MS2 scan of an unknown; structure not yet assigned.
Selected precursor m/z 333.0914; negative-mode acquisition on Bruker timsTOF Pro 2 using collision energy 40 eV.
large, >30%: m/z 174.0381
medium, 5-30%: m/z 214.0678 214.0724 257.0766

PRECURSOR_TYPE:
[M-H]-
What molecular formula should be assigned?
C16H18N2O4S
Structure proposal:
COCC(C)(NC(=O)c1csc(-c2ccccc2C)n1)C(=O)O
